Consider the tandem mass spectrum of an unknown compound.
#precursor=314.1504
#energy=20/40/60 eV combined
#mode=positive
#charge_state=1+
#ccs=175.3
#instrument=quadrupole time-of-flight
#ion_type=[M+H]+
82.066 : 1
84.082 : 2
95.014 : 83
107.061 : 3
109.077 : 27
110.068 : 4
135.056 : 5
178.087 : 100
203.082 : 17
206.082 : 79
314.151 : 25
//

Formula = C17H19N3O3
Groups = amide; pyridine; piperidine; furan
Smiles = Cc1ncccc1NC(=O)C1CCCCN1C(=O)c1ccco1
